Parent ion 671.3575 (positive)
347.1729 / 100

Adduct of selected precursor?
[2M+Na]+
What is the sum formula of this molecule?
C20H24N2O2
Assign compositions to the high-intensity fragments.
347.1729 C20H24N2NaO2+
Which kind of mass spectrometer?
Bruker timsTOF Pro 2
Which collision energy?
40 eV
Collision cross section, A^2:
265.4
